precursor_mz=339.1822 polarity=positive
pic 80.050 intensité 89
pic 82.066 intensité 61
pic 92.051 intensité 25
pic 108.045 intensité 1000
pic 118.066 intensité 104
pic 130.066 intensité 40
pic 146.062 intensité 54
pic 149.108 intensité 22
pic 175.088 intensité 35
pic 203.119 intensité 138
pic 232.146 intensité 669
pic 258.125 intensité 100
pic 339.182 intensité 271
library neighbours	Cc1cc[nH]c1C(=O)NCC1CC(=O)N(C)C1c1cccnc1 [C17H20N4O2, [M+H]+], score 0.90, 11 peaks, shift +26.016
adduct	[M+H]+
formula	C19H22N4O2
rdbe	11
groups	amide; lactam; pyridine
smiles	Cc1cc[nH]c1C(=O)NCC1CC(=O)N(C2CC2)C1c1cccnc1
instrument	Bruker timsTOF Pro 2
collision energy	20/40/60 eV combined
ccs	185.4
